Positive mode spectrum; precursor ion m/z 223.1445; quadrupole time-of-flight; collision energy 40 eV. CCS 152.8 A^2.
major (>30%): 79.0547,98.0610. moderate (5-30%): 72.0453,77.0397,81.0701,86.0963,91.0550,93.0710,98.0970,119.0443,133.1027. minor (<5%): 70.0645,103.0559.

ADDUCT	[M+H-CH3OH]+
NEUTRAL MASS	254.1630
FORMULA	C13H22N2O3
RDBE	4
GROUPS	amide; lactam; methoxy
SMILES	COCC1(CNC(=O)C2CCCC(=O)N2)CCC1
NAME	(2R)-N-{[1-(methoxymethyl)cyclobutyl]methyl}-6-oxopiperidine-2-carboxamide
